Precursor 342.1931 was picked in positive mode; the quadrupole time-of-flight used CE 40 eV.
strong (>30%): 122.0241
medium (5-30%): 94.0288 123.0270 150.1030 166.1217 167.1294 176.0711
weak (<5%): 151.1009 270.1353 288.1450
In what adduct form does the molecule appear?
[M+H]+
Calc. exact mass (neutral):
341.1852
What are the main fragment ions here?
270.1353 C14H16N5O+; 176.0711 C10H10NO2+; 167.1294 C8H15N4+; 150.1030 C8H12N3+; 122.0241 C6H4NO2+; 94.0288 C5H4NO+
Which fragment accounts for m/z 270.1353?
C14H16N5O+
Which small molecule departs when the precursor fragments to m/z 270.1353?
C4H8O
From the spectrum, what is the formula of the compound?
C18H23N5O2
double_bond_equivalents:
10
Substructure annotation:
amide; aniline nitrogen; pyridine; pyrimidine
Structure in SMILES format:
O(CC1CC1)c1ccc(C(=O)NCc2cc(C)nc(N(C)C)n2)cn1
